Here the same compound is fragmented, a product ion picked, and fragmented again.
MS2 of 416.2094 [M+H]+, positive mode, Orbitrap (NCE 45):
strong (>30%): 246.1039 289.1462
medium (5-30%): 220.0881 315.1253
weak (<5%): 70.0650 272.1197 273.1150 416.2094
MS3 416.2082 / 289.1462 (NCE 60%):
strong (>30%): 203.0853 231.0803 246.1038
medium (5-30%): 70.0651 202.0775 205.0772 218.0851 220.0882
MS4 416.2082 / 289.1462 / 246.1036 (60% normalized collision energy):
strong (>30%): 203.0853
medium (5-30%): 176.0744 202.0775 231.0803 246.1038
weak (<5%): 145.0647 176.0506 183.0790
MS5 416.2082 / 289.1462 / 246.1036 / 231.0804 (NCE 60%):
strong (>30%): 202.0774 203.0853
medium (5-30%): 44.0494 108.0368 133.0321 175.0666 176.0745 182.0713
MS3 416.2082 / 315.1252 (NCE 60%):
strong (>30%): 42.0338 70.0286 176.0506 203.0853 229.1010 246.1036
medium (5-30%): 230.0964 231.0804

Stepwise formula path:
C21H27FN5O3+, minus C6H9NO2 gives C15H18FN4O+, minus C2H5N gives C13H13FN3O+, minus CH3 gives C12H10FN3O+
C21H27FN5O3+, minus C5H11NO gives C16H16FN4O2+
{"formula": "C21H26FN5O3", "smiles": "COc1ccc(-c2ncnc(N3CCN(C(=O)NC4CCOCC4)CC3)c2F)cc1"}
